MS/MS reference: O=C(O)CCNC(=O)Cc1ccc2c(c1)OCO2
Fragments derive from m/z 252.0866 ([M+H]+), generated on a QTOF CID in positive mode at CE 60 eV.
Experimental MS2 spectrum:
77.0387[99] C6H5+
79.0542[17] C6H7+
105.0342[39] C7H5O+
106.0658[7] C7H8N+
135.0447[100] C8H7O2+
CCS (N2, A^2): 156.1
